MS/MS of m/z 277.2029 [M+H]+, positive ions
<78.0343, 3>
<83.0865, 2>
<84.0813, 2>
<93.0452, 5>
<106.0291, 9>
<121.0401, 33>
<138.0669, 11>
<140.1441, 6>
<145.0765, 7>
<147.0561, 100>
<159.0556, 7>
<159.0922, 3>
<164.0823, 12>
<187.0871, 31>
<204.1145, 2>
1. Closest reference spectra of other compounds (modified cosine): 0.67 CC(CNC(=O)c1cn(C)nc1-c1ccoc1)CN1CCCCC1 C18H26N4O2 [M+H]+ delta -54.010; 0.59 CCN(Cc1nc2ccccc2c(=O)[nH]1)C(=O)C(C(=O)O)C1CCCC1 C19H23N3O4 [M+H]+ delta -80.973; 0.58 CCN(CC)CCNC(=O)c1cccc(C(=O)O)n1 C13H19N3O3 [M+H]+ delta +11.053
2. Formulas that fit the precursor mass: C15H24N4O (+2.2 ppm), C13H29N2O2P (-3.8 ppm), C15H32S2 (+3.9 ppm); 8 CHNOPSFCl formulas within 10 ppm
3. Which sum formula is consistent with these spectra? C15H24N4O
4. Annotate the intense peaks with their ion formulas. 187.0871 C11H11N2O+; 164.0823 C8H10N3O+; 159.0556 C9H7N2O+; 147.0561 C8H7N2O+; 145.0765 C9H9N2+; 138.0669 C6H8N3O+; 121.0401 C6H5N2O+; 106.0291 C6H4NO+
5. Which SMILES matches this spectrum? CC1(C)CC(Nc2ncccc2C(N)=O)CC(C)(C)N1
6. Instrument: Bruker timsTOF Pro 2
7. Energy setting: 40 eV
8. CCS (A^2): 163.5
